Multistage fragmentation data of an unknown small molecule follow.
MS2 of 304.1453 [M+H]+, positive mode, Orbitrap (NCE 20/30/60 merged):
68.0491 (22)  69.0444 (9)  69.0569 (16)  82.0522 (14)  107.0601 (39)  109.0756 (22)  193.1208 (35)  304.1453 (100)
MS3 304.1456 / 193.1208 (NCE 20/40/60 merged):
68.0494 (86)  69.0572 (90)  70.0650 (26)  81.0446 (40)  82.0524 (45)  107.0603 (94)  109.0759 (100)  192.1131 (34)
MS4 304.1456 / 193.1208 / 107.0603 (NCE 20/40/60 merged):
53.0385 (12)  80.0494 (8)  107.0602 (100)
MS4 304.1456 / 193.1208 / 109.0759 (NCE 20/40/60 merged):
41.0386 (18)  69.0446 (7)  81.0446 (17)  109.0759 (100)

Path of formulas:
C16H19FN3O2+, minus C6H4FO gives C10H15N3O+, minus C4H8NO gives C6H7N2+
C16H19FN3O2+, minus C6H4FO gives C10H15N3O+, minus C4H6NO gives C6H9N2+
Candidate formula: C16H18FN3O2
Proposed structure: CC(Oc1ccccc1F)C(=O)N1CC(Cn2ccnc2)C1
